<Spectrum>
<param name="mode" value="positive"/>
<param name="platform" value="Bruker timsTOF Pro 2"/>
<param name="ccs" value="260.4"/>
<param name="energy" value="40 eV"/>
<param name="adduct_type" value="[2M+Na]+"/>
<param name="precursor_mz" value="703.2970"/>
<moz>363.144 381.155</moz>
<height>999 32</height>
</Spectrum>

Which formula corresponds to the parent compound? C18H20N4O3. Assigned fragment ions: 363.144 C18H20N4NaO3+.
